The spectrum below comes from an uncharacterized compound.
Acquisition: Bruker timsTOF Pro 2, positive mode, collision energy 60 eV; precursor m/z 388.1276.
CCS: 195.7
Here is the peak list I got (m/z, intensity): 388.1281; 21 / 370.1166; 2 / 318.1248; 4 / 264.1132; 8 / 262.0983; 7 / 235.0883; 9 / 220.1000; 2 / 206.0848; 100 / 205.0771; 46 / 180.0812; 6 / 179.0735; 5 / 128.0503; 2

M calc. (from [M+H]+): 388.1276 - 1.0073 = 387.1203 Da
Mass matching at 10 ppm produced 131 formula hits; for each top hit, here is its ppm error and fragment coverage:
C15H14FN9O3 -0.1 ppm, 100%
C16H18N7O3P -1.4 ppm, 100%
C20H16F3N3O2 +2.2 ppm, 100%
C18H13N9O2 +2.8 ppm, 100%
Spectrum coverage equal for C20H16F3N3O2 and C18H13N9O2. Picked C20H16F3N3O2, +2.2 ppm, RDBE 13.
Assigned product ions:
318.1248 C19H16N3O2+, loss of CHF3
264.1132 C16H14N3O+, loss of C4H3F3O
The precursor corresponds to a C20H16F3N3O2 species with structure n1ccc(-c2cc(C(=O)N3CCC(O)(C(F)(F)F)C3)c3ccccc3n2)cc1.
